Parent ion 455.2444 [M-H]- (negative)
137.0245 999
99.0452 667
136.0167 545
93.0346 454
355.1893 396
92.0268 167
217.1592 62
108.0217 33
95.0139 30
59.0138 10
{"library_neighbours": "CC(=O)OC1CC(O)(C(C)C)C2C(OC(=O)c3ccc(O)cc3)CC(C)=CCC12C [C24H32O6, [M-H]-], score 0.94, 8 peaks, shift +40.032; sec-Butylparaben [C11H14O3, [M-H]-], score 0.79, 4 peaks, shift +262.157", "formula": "C27H36O6", "fragments": "137.0245 C7H5O3-; 136.0167 C7H4O3-; 99.0452 C5H7O2-", "rdbe": "10", "class": "Sesquiterpenoids", "np_class": "Terpenoids > Sesquiterpenoids", "groups": "ester; phenol; alcohol; benzene ring", "smiles": "CC=C(C)C(=O)OC1C=C(C)CC(OC(=O)c2ccc(O)cc2)C2C1(C)CCC2(O)C(C)C", "reported_from": "Ferula communis, Ferula vesceritensis", "instrument": "Orbitrap ID-X", "collision_energy": "NCE 45%"}
